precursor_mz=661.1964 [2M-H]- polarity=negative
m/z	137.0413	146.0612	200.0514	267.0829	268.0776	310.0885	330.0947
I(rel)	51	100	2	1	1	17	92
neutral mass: 331.1020
formula: C18H15F2NO3
name: 3-({bicyclo[4.2.0]octa-1,3,5-trien-7-yl}formamido)-3-(2,4-difluorophenyl)propanoic acid
smiles: c1(C(CC(=O)O)NC(=O)C2Cc3ccccc32)ccc(F)cc1F
instrument: Bruker timsTOF Pro 2
collision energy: 40 eV
ccs: 246.7
